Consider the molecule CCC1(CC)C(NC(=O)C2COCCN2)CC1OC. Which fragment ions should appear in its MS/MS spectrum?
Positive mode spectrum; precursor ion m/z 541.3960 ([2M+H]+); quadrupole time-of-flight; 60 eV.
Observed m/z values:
68.0503, 32 = C4H6N+ | 86.0613, 100 = C4H8NO+ | 141.1285, 39 = C9H17O+
